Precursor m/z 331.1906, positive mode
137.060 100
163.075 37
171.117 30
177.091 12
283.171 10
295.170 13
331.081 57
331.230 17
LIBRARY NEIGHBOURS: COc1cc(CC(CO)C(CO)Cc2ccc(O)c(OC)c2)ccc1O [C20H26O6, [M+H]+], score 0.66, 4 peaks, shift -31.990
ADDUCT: [M+H]+
CANDIDATE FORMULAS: C20H26O4 (+0.6 ppm), C15H29F3O2S (-2.2 ppm), C14H27N4O3P (+3.8 ppm); 17 CHNOPSFCl formulas within 5 ppm
FORMULA: C20H26O4
RDBE: 8
CLASS: Linear diarylheptanoids
NP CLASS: Shikimates and Phenylpropanoids / Diarylheptanoids
GROUPS: phenol; alcohol; methoxy; benzene ring
SMILES: COc1cc(CCC(O)CC(O)CCc2ccccc2)ccc1O
NAME: 1-(4-hydroxy-3-methoxyphenyl)-7-phenylheptane-3,5-diol
MAIN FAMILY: Zingiberaceae
INSTRUMENT: Orbitrap ID-X
COLLISION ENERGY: 20% (normalized)
